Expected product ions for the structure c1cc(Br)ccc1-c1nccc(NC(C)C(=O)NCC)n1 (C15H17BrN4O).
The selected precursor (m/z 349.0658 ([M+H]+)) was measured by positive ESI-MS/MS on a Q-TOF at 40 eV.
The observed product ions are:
-----
[95.061,3] = C5H7N2+
[232.971,5] = C10H6BrN2+
[249.002,11]
[249.998,8] = C10H9BrN3+
[276.013,100] = C12H11BrN3+
-----
